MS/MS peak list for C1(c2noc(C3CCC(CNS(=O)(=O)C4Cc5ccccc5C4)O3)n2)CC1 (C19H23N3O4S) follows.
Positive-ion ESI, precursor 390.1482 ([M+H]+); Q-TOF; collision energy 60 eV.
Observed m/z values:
91.054   0.28
115.055   0.64
117.070   1.00
